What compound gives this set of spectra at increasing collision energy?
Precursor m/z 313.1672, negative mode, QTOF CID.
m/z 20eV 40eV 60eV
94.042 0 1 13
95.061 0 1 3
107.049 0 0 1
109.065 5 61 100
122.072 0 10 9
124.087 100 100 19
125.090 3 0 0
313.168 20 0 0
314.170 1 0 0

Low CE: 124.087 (C6H10N3-) most intense. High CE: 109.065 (C7H9O-) most intense.
Precursor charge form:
[M-H]-
Fragment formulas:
124.087 C6H10N3-, 109.065 C7H9O-, 94.042 C4H4N3-
MolecularFormula:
C17H22N4O2
Connectivity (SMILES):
CCc1cc(NC(=O)NC2CCOC2c2ccccc2)n(C)n1
Which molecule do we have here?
3-(3-ethyl-1-methyl-1H-pyrazol-5-yl)-1-(2-phenyloxolan-3-yl)urea
